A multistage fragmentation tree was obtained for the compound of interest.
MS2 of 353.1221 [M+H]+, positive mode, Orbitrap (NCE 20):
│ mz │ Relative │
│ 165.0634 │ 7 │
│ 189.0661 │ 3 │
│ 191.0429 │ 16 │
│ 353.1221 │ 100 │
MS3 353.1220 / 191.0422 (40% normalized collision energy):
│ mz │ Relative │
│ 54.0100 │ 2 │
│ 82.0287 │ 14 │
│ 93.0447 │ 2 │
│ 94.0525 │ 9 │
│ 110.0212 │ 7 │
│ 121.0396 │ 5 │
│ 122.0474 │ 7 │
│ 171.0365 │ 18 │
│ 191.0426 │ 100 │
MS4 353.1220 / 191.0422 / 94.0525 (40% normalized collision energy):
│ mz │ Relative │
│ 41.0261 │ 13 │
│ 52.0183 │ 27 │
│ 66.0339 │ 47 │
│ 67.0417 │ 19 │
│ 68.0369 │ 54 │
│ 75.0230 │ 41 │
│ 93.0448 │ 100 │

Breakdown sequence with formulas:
C16H16F3N4O2+, minus C9H10N2O gives C7H6F3N2O+, minus C2F3O gives C5H6N2+
FORMULA: C16H15F3N4O2
SMILES: Cc1nn(CC(F)(F)F)cc1C(=O)Nc1ccc2c(c1)C(=O)NCC2
